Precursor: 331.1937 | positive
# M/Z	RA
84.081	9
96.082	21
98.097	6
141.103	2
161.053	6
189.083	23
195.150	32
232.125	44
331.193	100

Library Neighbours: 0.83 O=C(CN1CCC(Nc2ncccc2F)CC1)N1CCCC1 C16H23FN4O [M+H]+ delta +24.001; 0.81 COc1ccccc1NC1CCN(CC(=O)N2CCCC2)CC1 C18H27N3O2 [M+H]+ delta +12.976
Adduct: [M+H]+
Neutral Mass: 330.1856
Formula: C18H23FN4O
Smiles: N#Cc1cc(F)ccc1NC1CCN(CC(=O)N2CCCC2)CC1
Instrument: Bruker timsTOF Pro 2
Collision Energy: 20/40/60 eV combined
Ccs: 183.1
